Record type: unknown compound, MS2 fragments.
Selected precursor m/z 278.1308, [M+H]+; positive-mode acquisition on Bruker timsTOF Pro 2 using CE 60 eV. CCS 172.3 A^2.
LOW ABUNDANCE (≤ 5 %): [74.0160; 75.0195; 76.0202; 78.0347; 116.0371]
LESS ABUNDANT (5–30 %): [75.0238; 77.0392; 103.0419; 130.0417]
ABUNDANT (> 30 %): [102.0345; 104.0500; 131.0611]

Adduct [M+H]+ -> M = 278.1308 - 1.0073 = 277.1235 Da
Exam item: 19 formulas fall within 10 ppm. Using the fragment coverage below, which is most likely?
C14H16FN3O2 +3.1 ppm, 100%
C14H19N3OS -4.9 ppm, 99%
C7H13F2N9O +8.7 ppm, 99%
We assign C14H16FN3O2, which fits the MS/MS peaks best (+3.1 ppm; RDBE = 8).
Diagnostic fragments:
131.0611 C5H8FN2O+, loss of C9H9NO
104.0500 C7H6N+, loss of C7H11FN2O2
103.0419 C7H5N+, loss of C7H12FN2O2
102.0345 C4H5FNO+, loss of C10H12N2O
77.0392 C3H6FO+, loss of C11H11N3O
Fragments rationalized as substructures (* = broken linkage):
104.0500 *c1ccc(C#N)cc1
103.0419 *c1ccc(C#N)cc1
77.0392 *C(*)OCCF
Correct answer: c1(NCC(=O)N2CC(OCCF)C2)ccc(C#N)cc1 with formula C14H16FN3O2
Similar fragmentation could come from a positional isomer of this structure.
